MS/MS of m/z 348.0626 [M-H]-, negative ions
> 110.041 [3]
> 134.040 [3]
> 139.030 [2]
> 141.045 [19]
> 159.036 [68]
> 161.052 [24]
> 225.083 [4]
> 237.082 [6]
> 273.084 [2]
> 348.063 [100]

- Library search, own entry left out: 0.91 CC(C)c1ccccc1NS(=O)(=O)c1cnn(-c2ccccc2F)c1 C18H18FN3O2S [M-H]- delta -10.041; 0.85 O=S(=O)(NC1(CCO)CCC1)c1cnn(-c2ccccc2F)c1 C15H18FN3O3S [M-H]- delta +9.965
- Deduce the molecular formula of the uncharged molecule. C16H13F2N3O2S
- Assign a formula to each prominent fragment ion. 161.052 C9H6FN2-; 159.036 C9H4FN2-; 141.045 C9H5N2-
- What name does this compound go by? N-(2-fluoro-5-methylphenyl)-1-(2-fluorophenyl)-1H-pyrazole-4-sulfonamide
- Structure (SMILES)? Cc1ccc(F)c(NS(=O)(=O)c2cnn(-c3ccccc3F)c2)c1
- Instrument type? Bruker timsTOF Pro 2
- Collision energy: stepped 20/40/60 eV
- CCS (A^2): 191.2
